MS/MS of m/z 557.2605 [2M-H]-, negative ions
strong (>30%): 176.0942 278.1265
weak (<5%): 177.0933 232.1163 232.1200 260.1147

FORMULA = C12H17N5O3
FRAGMENTS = 278.1265 C12H16N5O3-, 232.1200 C11H14N5O-, 176.0942 C8H10N5-
SMILES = CCCc1cc(NCC(C)(O)C(=O)O)n2ncnc2n1
INSTRUMENT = Bruker timsTOF Pro 2
COLLISION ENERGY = 40 eV
CCS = 230.4
